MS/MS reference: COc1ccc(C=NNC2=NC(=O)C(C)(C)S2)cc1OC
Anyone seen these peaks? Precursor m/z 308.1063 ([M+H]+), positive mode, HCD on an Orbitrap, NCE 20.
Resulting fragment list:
142.0432 7
145.0429 17
164.0705 17
170.0382 6
248.0386 3
308.1063 100
